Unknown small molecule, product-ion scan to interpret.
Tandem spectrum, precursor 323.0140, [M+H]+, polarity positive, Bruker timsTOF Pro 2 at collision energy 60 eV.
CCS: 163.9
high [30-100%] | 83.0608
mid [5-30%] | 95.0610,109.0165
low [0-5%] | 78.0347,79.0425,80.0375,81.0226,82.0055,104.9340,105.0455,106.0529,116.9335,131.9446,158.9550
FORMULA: C12H11BrN4O2
SMILES: Cc1cnn(CCc2nc(-c3ccc(Br)o3)no2)c1
